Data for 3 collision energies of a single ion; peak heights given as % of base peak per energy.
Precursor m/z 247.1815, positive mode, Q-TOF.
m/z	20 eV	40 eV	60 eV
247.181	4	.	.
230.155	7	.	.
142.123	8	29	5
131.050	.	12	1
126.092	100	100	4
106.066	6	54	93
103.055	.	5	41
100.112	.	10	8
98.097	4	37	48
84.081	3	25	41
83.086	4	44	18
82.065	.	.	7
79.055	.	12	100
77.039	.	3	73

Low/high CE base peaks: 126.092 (C7H12NO+) / 79.055 (C6H7+).
{"adduct": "[M+H]+", "formula": "C15H22N2O", "smiles": "CC1CCCN(C(=O)CC(N)c2ccccc2)C1"}
